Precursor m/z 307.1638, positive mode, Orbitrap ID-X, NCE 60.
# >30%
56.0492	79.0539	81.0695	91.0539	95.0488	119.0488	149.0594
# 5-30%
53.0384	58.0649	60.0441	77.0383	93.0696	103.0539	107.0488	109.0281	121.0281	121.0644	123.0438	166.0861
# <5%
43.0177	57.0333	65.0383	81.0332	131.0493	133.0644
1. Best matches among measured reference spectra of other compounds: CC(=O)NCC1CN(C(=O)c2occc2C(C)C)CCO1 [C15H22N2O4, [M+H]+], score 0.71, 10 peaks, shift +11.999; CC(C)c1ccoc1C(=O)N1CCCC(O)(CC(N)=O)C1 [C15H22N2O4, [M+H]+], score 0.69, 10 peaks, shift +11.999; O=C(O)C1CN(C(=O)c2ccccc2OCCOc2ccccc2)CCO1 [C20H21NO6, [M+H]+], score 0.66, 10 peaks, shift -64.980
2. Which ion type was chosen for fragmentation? [M+H]+
3. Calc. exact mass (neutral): 306.1580
4. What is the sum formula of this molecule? C16H22N2O4
5. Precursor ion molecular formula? C16H23N2O4+
6. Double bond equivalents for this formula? 7
7. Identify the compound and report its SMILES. O=C(NCC1COc2ccccc2O1)NC1CCC(O)CC1
